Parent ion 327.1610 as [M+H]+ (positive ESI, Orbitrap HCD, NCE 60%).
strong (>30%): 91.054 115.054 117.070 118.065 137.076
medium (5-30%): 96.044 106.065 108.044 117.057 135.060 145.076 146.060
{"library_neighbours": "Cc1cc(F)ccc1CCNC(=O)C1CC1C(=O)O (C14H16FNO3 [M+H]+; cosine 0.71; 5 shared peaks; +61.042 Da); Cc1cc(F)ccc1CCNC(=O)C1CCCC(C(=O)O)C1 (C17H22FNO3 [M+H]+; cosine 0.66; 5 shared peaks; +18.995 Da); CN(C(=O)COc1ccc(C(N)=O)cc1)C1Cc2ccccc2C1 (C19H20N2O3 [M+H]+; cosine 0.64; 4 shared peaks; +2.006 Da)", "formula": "C18H19FN4O", "fragments": "137.076 C9H10F+; 117.070 C9H9+; 115.054 C9H7+", "smiles": "Cc1cc(F)ccc1C(C)n1cc(CC(O)c2ccccn2)nn1"}
